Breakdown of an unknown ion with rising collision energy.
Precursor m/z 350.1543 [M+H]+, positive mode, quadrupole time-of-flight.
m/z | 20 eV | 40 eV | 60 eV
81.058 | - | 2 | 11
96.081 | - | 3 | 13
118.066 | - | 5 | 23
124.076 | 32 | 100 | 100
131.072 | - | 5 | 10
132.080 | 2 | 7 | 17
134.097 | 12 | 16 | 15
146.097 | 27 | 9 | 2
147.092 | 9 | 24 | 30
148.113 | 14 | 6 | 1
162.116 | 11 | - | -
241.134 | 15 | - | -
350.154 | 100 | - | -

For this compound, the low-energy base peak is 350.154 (C17H24N3O3S+) and the high-energy base peak is 124.076 (C7H10NO+).
{"formula": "C17H23N3O3S", "smiles": "CN1CCN(Cc2ccc(S(=O)(=O)N(C)C)o2)Cc2ccccc21"}
